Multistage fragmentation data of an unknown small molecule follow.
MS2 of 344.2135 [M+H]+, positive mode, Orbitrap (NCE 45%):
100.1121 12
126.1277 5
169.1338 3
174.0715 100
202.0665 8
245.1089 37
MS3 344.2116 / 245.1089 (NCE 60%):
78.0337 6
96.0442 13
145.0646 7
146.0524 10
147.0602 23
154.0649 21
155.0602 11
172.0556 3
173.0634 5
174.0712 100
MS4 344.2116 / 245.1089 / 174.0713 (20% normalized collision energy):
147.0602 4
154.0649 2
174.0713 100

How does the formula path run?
C20H27FN3O+, minus C6H13N gives C14H14FN2O+, minus C3H5NO gives C11H9FN+
1. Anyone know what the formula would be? C20H26FN3O
2. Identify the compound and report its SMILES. CC1CCCCN1CCNC(=O)Cc1cccn1-c1ccc(F)cc1
3. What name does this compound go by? 2-[1-(4-FLUOROPHENYL)-1H-PYRROL-2-YL]-N-[2-(2-METHYLPIPERIDIN-1-YL)ETHYL]ACETAMIDE
